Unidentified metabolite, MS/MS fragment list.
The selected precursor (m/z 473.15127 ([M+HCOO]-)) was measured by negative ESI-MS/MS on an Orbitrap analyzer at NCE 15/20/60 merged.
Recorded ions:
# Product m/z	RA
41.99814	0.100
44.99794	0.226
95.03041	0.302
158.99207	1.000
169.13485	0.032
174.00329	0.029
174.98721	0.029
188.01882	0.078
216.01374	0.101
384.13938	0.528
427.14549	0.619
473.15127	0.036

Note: [M+HCOO]- assumed; M = 473.15127 - 44.9982 = 428.1531 Da.
99 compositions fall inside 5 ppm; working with C18H25FN4O5S (+0.2 ppm; RDBE 8).
Going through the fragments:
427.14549 C18H24FN4O5S-, loss of formic acid from the adduct (CH2O2)
384.13938 C17H23FN3O4S-, loss of C2H3NO3
216.01374 C8H7FNO3S-, loss of C11H19N3O4
158.99207 C6H4FO2S-, loss of C13H22N4O5
95.03041 C6H4F-, loss of C13H22N4O7S
Formula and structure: C18H25FN4O5S; O=C(N)N1CCCC(CNC(=O)C2CC(O)CN2S(=O)(=O)c2ccc(F)cc2)C1
